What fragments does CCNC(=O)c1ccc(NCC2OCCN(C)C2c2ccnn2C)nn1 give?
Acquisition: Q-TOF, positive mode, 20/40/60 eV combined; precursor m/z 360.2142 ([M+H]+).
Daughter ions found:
 ProductMz  Rel. Int.      label
--------------------------------
   360.215        100 C17H26N7O2+
   285.145         43 C14H17N6O+
   194.129          8 C10H16N3O+
   182.129         24  C9H16N3O+
   179.093         36  C8H11N4O+
   125.071         83   C6H9N2O+
   112.076         28   C6H10NO+
    86.060         10    C4H8NO+
